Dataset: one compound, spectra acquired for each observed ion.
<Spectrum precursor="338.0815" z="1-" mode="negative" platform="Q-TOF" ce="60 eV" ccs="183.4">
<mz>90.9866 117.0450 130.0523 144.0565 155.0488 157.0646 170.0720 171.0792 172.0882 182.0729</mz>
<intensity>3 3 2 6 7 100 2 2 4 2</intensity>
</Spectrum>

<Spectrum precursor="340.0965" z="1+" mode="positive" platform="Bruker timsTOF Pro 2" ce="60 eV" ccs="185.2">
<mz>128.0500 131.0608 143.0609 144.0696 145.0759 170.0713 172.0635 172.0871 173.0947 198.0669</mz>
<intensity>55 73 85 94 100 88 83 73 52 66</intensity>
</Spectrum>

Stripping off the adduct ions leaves 339.0888 from 338.0815 as [M-H]-, 339.0892 from 340.0965 as [M+H]+.
Which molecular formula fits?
C14H17N3O5S
Exercise: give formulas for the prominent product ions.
from the [M-H]- precursor, 172.0882 C10H10N3-; 90.9866 C2H3O2S-
Can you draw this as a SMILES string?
COCCS(=O)(=O)Nc1ccc(-c2nn(C)cc2C(=O)O)cc1
